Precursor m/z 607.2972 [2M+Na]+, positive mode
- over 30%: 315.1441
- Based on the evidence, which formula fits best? C14H20N4O3
- MS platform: Bruker timsTOF Pro 2
- Energy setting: 40 eV
- CCS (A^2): 261.7
